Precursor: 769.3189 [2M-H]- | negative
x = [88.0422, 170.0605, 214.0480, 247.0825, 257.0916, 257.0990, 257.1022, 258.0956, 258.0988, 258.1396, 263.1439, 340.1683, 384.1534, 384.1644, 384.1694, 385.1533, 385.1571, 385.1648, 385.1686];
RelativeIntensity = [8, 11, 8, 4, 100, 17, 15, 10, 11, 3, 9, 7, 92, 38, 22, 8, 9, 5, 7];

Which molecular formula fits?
C20H23N3O5
Key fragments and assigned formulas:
340.1683 C19H22N3O3-, 257.0916 C14H13N2O3-, 170.0605 C11H8NO-, 88.0422 C3H6NO2-
Tentative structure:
CN(CC(=O)O)CC1CN(C(=O)c2ccc(Oc3cccnc3)cc2)CCO1
Which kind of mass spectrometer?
Bruker timsTOF Pro 2
Collision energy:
60 eV
CCS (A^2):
261.2
